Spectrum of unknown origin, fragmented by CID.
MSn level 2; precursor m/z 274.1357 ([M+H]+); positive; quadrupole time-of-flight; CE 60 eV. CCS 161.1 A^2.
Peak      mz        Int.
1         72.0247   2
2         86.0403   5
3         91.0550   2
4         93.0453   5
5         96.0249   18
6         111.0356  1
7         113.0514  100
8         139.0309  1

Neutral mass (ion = [M+H]+): 274.1357 - 1.0073 = 273.1284 Da.
Formula: C15H16FN3O, +2.5 ppm, RDBE 9 (one of 16 candidates at 10 ppm).
Annotated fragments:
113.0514 C5H6FN2+, loss of C10H11NO
96.0249 C5H3FN+, loss of C10H14N2O
Substructures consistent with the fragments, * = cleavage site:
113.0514 *Nc1ccncc1F
96.0249 *c1ccncc1F
The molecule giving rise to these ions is O=C(NCCCc1ccccc1)Nc1ccncc1F (C15H16FN3O).
